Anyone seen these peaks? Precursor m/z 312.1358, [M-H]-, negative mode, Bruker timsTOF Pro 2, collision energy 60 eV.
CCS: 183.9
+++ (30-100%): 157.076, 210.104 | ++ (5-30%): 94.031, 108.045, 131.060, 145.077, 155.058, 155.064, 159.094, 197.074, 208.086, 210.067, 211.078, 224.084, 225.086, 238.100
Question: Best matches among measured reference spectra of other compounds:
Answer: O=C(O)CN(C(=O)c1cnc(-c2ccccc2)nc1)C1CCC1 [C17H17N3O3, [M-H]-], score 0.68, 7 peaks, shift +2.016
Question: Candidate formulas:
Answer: C17H19N3O3 (+1.4 ppm), C16H24ClNO3 (-4.5 ppm), C12H19F4N3O2 (+5.5 ppm), C11H24ClN3O5 (+8.4 ppm), C15H18F3N3O (+9.2 ppm); 35 CHNOPSFCl formulas within 10 ppm
Question: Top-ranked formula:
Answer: C17H19N3O3
Question: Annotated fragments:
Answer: 238.100 C14H12N3O-, 224.084 C13H10N3O-, 210.104 C13H12N3-, 157.076 C10H9N2-, 145.077 C9H9N2-
Question: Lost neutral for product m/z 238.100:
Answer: C3H6O2
Question: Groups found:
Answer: carboxylic acid, amide, benzene ring
Question: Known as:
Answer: 2-[N-cyclopropyl-1-(2,3-dimethylquinoxalin-6-yl)formamido]propanoic acid
Question: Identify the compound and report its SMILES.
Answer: n1c(C)c(C)nc2cc(C(=O)N(C3CC3)C(C)C(=O)O)ccc12
